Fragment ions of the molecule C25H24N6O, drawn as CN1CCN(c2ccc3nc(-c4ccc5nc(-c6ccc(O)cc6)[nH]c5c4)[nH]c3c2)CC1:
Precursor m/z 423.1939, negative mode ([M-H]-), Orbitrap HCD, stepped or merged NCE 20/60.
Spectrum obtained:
strong (>30%): 364.119 [C22H14N5O-] 423.192 [C25H23N6O-]
medium (5-30%): 339.111 [C20H13N5O-] 352.119 [C21H14N5O-]
weak (<5%): 324.101 [C20H12N4O-] 338.115 [C21H14N4O-] 366.134 [C22H16N5O-]
